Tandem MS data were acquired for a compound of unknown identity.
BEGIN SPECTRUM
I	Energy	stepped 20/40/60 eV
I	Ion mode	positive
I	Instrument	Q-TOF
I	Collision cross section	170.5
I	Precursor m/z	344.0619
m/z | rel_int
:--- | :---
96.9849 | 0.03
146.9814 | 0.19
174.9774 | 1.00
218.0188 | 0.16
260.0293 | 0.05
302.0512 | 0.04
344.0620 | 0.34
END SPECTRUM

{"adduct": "[M+H]+", "formula": "C14H12ClF2N3O3", "name": "4-(3-chloro-2,4-difluorobenzoyl)-2-(5-methyl-1,3,4-oxadiazol-2-yl)morpholine", "smiles": "C1C(c2nnc(C)o2)OCCN1C(=O)c1ccc(F)c(Cl)c1F"}
